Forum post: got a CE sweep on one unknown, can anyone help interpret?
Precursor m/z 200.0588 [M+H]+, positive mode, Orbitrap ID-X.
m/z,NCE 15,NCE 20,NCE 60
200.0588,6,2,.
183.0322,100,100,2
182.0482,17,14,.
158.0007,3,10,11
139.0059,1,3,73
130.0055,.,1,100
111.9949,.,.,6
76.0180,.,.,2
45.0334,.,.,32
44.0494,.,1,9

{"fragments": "183.0322 C8H8ClN2O+, 182.0482 C8H9ClN3+, 139.0059 C6H4ClN2+", "formula": "C8H10ClN3O", "smiles": "NCCNC(=O)c1ccc(Cl)cn1", "name": "Lazabemide"}
